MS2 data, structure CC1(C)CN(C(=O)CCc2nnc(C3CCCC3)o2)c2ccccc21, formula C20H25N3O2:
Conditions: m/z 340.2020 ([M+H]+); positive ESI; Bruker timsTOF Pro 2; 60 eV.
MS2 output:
>30%: m/z 67.055 [C5H7+] 71.025 [C2H3N2O+] 72.045 [C3H6NO+] 77.040 [C6H5+] 94.066 [C6H8N+] 97.040 [C4H5N2O+] 100.040 106.066 [C7H8N+] 123.092 [C7H11N2+] 125.035 [C5H5N2O2+] 132.081 [C9H10N+] 139.087 [C7H11N2O+] 148.113 [C10H14N+]
5-30%: m/z 69.070 [C5H9+] 82.029 [C4H4NO+] 117.057 [C8H7N+] 131.073 [C9H9N+] 132.045 [C8H6NO+] 146.097 [C10H12N+] 193.098 [C10H13N2O2+]
